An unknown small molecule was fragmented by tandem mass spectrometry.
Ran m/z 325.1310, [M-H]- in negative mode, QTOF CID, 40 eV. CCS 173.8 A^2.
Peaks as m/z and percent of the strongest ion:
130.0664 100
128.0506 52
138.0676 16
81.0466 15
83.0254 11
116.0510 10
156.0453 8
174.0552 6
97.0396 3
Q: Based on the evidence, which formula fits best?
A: C17H18N4O3
Q: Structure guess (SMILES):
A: Cc1nnc(C2COCCN2C(=O)Cc2c[nH]c3ccccc23)o1
